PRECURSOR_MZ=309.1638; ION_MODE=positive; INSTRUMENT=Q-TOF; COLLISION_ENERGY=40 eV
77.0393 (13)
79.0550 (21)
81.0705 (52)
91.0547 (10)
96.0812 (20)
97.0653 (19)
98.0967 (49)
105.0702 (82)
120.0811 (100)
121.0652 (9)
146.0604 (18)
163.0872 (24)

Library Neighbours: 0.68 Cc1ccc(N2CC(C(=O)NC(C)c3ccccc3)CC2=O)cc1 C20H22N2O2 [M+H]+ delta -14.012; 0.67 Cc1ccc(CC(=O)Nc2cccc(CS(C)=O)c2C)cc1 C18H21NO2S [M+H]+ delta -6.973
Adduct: [M+H]+
Formula: C16H24N2O2S
Rdbe: 6
Smiles: CSCc1cccc(CNC(=O)NC2CCC(O)CC2)c1
